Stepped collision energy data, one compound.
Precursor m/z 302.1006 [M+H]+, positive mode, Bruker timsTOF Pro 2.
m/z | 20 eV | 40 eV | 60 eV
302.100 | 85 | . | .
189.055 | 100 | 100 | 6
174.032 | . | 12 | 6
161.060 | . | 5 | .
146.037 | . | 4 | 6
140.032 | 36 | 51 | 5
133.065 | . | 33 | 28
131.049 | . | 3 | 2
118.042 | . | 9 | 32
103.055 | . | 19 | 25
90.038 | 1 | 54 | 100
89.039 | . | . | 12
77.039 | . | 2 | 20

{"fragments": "189.055 C11H9O3+, 140.032 C4H5F3NO+, 77.039 C6H5+", "formula": "C14H14F3NO3", "name": "7-methoxy-N,3-dimethyl-N-(2,2,2-trifluoroethyl)-1-benzofuran-2-carboxamide", "smiles": "COc1cccc2c(C)c(C(=O)N(C)CC(F)(F)F)oc12"}
